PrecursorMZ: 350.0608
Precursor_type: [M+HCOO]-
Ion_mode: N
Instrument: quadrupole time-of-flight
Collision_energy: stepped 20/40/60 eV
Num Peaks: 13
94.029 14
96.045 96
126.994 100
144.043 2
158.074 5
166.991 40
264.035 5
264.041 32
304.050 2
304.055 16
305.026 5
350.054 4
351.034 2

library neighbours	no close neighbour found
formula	C13H14ClF2NO3
precursor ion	C14H15ClF2NO5-
groups	amide; alcohol; benzene ring; pyrrolidine; aryl chloride
smiles	O=C(COc1ccc(Cl)cc1)N1CCC(O)(C(F)F)C1
